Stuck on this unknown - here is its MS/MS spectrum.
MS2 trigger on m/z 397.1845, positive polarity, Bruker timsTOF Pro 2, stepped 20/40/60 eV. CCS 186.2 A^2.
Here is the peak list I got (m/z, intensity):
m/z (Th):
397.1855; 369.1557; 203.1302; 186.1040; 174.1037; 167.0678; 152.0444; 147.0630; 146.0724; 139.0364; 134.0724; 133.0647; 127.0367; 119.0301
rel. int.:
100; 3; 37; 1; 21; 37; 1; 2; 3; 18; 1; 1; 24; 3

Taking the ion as [M+H]+, the neutral mass is 397.1845 - 1.0073 = 396.1772 Da.
Formula: C22H22F2N4O, +2.7 ppm, RDBE 13 (one of 102 candidates at 10 ppm).
What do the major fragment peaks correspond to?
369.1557 C20H19F2N4O+, loss of ethylene (C2H4)
167.0678 C10H9F2+, loss of C12H14N4O
139.0364 C8H5F2+, loss of C14H18N4O
127.0367 C7H5F2+, loss of C15H18N4O
Identity: 1-[1-(2,4-difluorophenyl)cyclobutanecarbonyl]-3-{[1,2,4]triazolo[4,3-a]pyridin-3-yl}piperidine, C22H22F2N4O, structure O=C(N1CCCC(c2nnc3ccccn23)C1)C1(c2ccc(F)cc2F)CCC1.
